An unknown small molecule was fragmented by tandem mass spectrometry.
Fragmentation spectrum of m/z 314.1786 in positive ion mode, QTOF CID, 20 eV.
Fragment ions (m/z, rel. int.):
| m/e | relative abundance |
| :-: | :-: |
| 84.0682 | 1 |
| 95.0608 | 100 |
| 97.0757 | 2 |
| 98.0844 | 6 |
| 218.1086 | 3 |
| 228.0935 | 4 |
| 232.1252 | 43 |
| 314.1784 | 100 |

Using [M+H]+, the arithmetic 314.1786 - 1.0073 gives 313.1713 Da for M.
10 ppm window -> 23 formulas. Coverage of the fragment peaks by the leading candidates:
C14H21F2N5O -0.3 ppm, 69%
C16H25ClFN3 -2.5 ppm, 69%
C17H20FN5 +3.4 ppm, 100%
C14H24FN5S -7.4 ppm, 69%
C12H23N7OS +9.1 ppm, 100%
Parsimony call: C17H20FN5 (+3.4 ppm, RDBE 10) beats C12H23N7OS, which covers the fragments equally but needs more heteroatom kinds.
Annotated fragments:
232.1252 C13H15FN3+, loss of C4H6N2
218.1086 C12H13FN3+, loss of C5H8N2
98.0844 C5H10N2+, loss of C12H11FN3
95.0608 C5H7N2+, loss of C12H14FN3
Likely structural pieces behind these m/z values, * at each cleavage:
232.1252 *CN1CCN(Cc2ccc(F)cc2C#N)CC1
218.1086 *N1CCN(Cc2ccc(F)cc2C#N)CC1
95.0608 *Cc1nccn1C
Answer: C17H20FN5, Cn1ccnc1CN1CCN(Cc2ccc(F)cc2C#N)CC1
